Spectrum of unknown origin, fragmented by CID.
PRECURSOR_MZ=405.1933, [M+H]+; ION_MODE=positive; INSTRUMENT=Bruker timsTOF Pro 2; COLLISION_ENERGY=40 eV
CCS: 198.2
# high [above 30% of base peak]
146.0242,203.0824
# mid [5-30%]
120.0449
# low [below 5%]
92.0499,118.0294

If [M+H]+ is correct, the neutral compound is 405.1933 - 1.0073 = 404.1860 Da.
With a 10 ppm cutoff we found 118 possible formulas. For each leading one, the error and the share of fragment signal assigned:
C20H25FN4O4 +0.1 ppm, 100%
C21H29N2O4P -1.2 ppm, 100%
C16H24N10OS +1.2 ppm, 100%
C22H29ClN2O3 -1.6 ppm, 100%
C23H24N4O3 +2.9 ppm, 100%
Tie-break: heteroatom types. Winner C23H24N4O3 (+2.9 ppm, RDBE 14); runner-up C20H25FN4O4 needs more element kinds.
Interpretation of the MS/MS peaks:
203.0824 C11H11N2O2+, loss of C12H14N2O
146.0242 C8H4NO2+, loss of C15H21N3O
120.0449 C7H6NO+, loss of C16H19N3O2
118.0294 C7H4NO+, loss of C16H21N3O2
Q: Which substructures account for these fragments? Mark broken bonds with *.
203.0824 *C(=O)c1cccc(NC(=O)NC2CC2)c1
146.0242 *C(=O)Nc1cccc(C(*)=O)c1
120.0449 *c1nc2ccccc2o1
118.0294 *c1nc2ccccc2o1
In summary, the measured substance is O=C(Nc1cccc(C(=O)N2CCCCC2c2nc3ccccc3o2)c1)NC1CC1, of composition C23H24N4O3.
